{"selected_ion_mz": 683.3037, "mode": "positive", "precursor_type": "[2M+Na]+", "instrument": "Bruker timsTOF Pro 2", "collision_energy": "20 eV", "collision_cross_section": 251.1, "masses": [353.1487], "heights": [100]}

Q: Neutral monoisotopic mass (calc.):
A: 330.1580
Q: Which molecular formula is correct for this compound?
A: C18H22N2O4
